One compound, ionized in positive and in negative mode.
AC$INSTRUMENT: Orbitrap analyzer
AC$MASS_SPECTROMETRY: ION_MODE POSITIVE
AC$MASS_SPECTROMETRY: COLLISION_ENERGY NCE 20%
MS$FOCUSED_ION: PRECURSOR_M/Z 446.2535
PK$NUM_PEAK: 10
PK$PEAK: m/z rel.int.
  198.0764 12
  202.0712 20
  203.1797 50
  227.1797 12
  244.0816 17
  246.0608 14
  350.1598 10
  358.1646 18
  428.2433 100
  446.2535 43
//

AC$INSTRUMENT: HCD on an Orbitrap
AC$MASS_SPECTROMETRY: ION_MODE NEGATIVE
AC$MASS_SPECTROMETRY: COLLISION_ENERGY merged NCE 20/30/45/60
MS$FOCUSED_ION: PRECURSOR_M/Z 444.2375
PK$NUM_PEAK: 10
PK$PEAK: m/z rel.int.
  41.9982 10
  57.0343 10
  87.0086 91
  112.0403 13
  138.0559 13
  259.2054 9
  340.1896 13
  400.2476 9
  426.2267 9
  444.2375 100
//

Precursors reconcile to 445.2462 from 446.2535 as [M+H]+, 445.2448 from 444.2375 as [M-H]-.
- Identify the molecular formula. C25H35NO6
- Top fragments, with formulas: from the [M+H]+ precursor, 428.2433 C25H34NO5+, 358.1646 C20H24NO5+, 244.0816 C10H14NO6+, 203.1797 C15H23+, 202.0712 C8H12NO5+
- Predicted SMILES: CC=C(C)C1C=CC2CC(C)CC(C)C2C1C(O)=C1C(=O)NC(CC(C)(O)C(=O)O)C1=O
